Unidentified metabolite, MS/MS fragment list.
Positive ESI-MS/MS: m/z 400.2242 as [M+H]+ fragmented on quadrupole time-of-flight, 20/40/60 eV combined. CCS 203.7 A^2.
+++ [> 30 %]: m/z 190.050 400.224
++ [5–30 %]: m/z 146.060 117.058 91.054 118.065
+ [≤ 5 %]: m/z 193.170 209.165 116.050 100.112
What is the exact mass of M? 399.2158
Annotated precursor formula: C22H30N3O4+
What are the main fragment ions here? 190.050 C10H8NO3+, 146.060 C9H8NO+, 117.058 C8H7N+
Can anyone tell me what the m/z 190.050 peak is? C10H8NO3+
The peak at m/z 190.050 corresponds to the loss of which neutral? C12H22N2O
MolecularFormula: C22H29N3O4
How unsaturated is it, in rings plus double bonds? 10
Predicted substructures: amide; carbamate; benzene ring; piperidine
Assigned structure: O=C1OCCN1c1ccc(C(=O)N2CCC(C(=O)N3CCCCCC3)CC2)cc1
